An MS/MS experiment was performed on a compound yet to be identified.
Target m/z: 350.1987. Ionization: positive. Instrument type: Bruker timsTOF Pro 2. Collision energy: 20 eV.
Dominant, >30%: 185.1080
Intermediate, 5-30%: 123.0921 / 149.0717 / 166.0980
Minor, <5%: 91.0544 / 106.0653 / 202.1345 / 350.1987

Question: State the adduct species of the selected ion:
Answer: [M+H]+
Question: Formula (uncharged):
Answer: C20H23N5O
Question: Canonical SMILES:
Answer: Cc1cccc(CNC(=O)NC(C)c2cnn(Cc3ccccc3)c2)n1
